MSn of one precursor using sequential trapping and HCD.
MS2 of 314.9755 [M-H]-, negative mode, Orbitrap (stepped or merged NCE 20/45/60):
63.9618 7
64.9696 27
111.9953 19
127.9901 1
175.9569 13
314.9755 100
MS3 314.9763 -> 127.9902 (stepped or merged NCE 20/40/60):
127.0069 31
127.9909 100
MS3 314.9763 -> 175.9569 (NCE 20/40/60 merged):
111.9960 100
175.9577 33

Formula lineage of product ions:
C12H9Cl2N2O2S- -(C7H6ClN)-> C5H3ClNO2S-
FORMULA: C12H10Cl2N2O2S
SMILES: O=S(=O)(NCc1ccc(Cl)cc1)c1ccc(Cl)nc1
